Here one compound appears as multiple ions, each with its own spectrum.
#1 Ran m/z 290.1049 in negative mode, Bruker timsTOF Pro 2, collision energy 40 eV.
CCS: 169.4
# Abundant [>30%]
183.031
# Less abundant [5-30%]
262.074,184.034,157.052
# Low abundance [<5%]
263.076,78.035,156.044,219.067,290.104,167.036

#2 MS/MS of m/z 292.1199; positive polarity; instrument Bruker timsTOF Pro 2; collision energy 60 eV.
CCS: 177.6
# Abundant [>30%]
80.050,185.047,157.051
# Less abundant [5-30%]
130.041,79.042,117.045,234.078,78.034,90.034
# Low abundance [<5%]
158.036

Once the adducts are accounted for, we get 291.1122 from 290.1049 as [M-H]-; 291.1126 from 292.1199 as [M+H]+.
Neutral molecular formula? C16H13N5O. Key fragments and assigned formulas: from the [M-H]- precursor, 262.074 C14H8N5O-, 183.031 C9H3N4O-, 157.052 C8H5N4-, 78.035 C5H4N-. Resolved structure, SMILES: CCn1c(NC(=O)c2ccncc2)nc2cc(C#N)ccc21. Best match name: N-(5-cyano-1-ethyl-1H-1,3-benzodiazol-2-yl)pyridine-4-carboxamide.
